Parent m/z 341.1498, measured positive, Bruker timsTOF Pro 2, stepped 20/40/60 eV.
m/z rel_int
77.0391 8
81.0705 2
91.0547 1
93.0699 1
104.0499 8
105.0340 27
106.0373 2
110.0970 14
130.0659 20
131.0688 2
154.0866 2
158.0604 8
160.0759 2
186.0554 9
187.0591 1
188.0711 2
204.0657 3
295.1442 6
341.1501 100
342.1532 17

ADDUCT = [M+H]+
NEUTRAL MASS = 340.1423
FORMULA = C19H20N2O4
SMILES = Cc1nc(-c2ccccc2)oc1C(=O)N1CC2CCCC2C1C(=O)O
